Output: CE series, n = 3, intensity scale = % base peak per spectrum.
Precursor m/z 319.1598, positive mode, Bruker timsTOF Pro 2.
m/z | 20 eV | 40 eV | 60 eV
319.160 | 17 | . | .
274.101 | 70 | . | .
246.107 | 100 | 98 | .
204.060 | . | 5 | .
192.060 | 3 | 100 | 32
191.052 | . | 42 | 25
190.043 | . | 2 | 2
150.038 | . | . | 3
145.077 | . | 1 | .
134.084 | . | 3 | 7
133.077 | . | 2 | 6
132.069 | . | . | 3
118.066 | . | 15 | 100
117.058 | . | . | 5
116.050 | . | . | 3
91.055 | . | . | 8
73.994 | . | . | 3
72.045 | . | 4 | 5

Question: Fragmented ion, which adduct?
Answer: [M+H]+
Question: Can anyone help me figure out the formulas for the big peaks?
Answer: 274.101 C14H16N3OS+, 246.107 C13H16N3S+, 192.060 C9H10N3S+
Question: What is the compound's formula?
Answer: C16H22N4OS
Question: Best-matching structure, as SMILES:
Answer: Cc1ccc(-c2nnc(SC(C(=O)N(C)C)C(C)C)[nH]2)cc1
